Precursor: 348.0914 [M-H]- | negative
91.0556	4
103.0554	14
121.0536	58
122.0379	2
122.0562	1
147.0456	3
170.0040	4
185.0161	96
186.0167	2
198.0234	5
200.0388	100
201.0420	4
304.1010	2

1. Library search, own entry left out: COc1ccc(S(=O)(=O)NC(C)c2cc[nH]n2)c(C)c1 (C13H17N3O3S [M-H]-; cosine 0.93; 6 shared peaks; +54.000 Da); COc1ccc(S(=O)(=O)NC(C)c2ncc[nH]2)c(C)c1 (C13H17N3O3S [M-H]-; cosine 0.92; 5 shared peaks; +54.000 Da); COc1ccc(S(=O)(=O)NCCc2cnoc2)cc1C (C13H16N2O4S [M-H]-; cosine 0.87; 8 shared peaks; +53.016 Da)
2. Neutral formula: C17H19NO5S
3. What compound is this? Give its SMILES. c1ccc(CCNS(=O)(=O)c2ccc(OC)c(C)c2)c(C(=O)O)c1
4. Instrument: Bruker timsTOF Pro 2
5. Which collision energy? 40 eV
6. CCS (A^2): 175.7
